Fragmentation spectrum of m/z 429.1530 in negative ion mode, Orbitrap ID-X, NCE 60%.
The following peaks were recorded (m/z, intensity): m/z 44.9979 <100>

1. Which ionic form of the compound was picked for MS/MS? [M+HCOO]-
2. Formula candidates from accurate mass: C8H24ClF3N10S (+0.3 ppm), C18H20N6O4 (+0.5 ppm), C15H26F6O2S (-2.5 ppm), C13H20F4N6O3 (+3.9 ppm); 54 CHNOPSFCl formulas within 5 ppm
3. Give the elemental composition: C18H20N6O4
4. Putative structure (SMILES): Cn1cc(C(=O)NCC2CCN(C(=O)c3ncoc3-c3ccon3)CC2)cn1
